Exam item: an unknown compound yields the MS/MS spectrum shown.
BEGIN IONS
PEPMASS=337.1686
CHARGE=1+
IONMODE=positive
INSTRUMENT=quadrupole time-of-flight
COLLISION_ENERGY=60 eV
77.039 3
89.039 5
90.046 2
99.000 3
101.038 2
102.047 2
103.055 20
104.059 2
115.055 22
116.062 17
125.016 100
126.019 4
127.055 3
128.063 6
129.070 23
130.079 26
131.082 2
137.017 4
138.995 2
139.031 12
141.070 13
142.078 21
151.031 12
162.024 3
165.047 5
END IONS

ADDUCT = [M+H]+
FRAGMENTS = 130.079 C10H10+; 129.070 C10H9+; 125.016 C7H6Cl+
DIAGNOSTIC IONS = 125.016 = chlorobenzyl
FORMULA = C18H25ClN2O2
SMILES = CC1(C)CN(C(=O)C2(c3ccccc3Cl)CCOCC2)CCN1
NAME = 1-[4-(2-chlorophenyl)oxane-4-carbonyl]-3,3-dimethylpiperazine
